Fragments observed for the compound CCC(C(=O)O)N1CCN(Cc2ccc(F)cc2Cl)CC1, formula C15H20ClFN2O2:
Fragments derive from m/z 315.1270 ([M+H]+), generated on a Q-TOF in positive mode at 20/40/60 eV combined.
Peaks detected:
315.127 586 C15H21ClFN2O2+
269.122 143 C14H19ClFN2+
171.114 27 C8H15N2O2+
143.006 999 C7H5ClF+
127.123 102 C7H15N2+
116.990 32
108.037 47 C7H5F+
107.030 81 C7H4F+
99.092 24 C5H11N2+
84.069 73 C4H8N2+
83.061 36 C4H7N2+
Ion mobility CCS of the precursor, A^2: 171.1
